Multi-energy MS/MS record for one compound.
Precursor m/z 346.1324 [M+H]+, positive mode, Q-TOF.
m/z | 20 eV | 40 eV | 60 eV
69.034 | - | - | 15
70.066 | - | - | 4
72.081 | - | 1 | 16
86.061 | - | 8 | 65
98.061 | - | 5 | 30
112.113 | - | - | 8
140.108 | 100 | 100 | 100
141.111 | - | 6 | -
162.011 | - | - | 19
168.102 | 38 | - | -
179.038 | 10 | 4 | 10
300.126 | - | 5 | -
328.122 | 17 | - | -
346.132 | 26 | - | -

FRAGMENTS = 328.122 C18H19ClN3O+, 168.102 C9H14NO2+, 162.011 C9H5ClN+, 140.108 C8H14NO+, 98.061 C5H8NO+, 86.061 C4H8NO+, 72.081 C4H10N+, 69.034 C4H5O+
FORMULA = C18H20ClN3O2
SMILES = CC(C)C(C(=O)Nc1ccc2c(Cl)cccc2n1)N1CCCC1=O
NAME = N-(5-chloroquinolin-2-yl)-3-methyl-2-(2-oxopyrrolidin-1-yl)butanamide
